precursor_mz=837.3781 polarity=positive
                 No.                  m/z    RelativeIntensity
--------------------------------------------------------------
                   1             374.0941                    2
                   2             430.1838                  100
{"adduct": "[2M+Na]+", "formula": "C20H24F3N5O", "instrument": "Bruker timsTOF Pro 2", "collision_energy": "stepped 20/40/60 eV", "ccs": "268.8"}
